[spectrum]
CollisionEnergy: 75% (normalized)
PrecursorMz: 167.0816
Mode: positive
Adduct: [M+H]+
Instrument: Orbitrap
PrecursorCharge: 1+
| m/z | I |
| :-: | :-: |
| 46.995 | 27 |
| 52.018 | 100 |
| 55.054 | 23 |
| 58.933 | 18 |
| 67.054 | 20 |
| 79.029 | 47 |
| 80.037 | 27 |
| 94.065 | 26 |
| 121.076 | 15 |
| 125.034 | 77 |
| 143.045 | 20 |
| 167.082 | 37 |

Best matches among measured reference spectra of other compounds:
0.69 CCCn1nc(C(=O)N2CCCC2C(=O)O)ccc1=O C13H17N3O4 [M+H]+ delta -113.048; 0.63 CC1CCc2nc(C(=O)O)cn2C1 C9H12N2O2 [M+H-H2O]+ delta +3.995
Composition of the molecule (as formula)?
C8H10N2O2
Proposed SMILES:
C1CCc2nc(C(=O)O)cn2C1
